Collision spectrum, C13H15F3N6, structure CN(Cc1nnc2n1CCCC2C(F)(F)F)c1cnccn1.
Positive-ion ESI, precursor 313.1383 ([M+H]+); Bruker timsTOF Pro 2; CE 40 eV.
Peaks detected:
strong (>30%): 122.072
medium (5-30%): 81.045 192.075 204.075
weak (<5%): 79.030 95.061
CCS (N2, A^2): 166.1
